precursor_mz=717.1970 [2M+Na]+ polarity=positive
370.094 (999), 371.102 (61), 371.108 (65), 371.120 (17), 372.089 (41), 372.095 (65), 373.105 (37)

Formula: C17H18ClN3O3
Instrument: Bruker timsTOF Pro 2
Collision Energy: 20 eV
Ccs: 244.5
